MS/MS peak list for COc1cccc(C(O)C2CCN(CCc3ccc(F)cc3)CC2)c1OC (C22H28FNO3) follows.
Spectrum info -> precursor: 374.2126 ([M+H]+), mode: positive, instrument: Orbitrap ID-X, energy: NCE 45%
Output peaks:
103.0544	114	C8H7+
123.0606	999	C8H8F+
136.0522	58	C8H8O2+
152.0873	322	C9H11FN+
178.1031	70	C11H13FN+
204.1189	569	C13H15FN+
232.1340	79
356.2024	114	C22H27FNO2+
